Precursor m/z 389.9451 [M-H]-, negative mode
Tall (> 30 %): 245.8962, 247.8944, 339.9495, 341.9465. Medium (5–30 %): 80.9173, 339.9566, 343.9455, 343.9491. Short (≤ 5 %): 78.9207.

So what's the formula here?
C13H9BrClF2N3O2
Identify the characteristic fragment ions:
78.9207 = bromide
How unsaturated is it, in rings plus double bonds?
9
Structure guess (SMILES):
Cc1cnc(C(=O)Nc2cc(Cl)cc(Br)c2OC(F)F)cn1
MS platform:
Bruker timsTOF Pro 2
Which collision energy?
40 eV
Collision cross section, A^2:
172.8
